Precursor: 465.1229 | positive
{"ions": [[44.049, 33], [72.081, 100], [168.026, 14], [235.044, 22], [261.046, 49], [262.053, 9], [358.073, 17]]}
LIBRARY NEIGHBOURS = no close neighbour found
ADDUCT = [M+H]+
FORMULA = C18H18ClF5N6O
PRECURSOR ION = C18H19ClF5N6O+
FRAGMENTS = 262.053 C11H6F2N5O+, 72.081 C4H10N+, 44.049 C2H6N+
CLASS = Pyrimidines and pyrimidine derivatives
SMILES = n12ncnc1nc(Cl)c(-c1c(F)cc(OCCCNC)cc1F)c2NC(C)C(F)(F)F
NAME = Cevipabulin
INSTRUMENT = Orbitrap ID-X
COLLISION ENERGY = 60% (normalized)
